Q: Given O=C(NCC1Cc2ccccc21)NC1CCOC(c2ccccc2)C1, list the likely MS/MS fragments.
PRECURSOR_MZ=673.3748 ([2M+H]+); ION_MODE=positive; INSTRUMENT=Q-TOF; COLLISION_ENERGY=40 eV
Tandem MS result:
73.0394, 3.3 = C2H5N2O+
74.0603, 48.8 = C3H8NO+
117.0711, 100.0 = C9H9+
134.0986, 2.9 = C9H12N+
143.0861, 32.1 = C11H11+
161.0980, 10.5 = C11H13O+
177.1023, 42.9 = C10H13N2O+
233.1294, 34.7 = C13H17N2O2+
337.1898, 36.4
Ion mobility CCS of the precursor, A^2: 264.9
